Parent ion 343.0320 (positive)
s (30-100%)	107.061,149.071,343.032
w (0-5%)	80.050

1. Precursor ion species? [M+H]+
2. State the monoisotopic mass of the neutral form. 342.0241
3. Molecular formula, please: C14H12ClFN2O3S
4. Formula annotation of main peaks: 149.071 C8H9N2O+; 107.061 C6H7N2+
5. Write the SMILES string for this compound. O=S(=O)(Nc1ccc(NC(C)=O)cc1)c1ccc(F)c(Cl)c1
6. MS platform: Bruker timsTOF Pro 2
7. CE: 20 eV
8. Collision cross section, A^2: 182.3
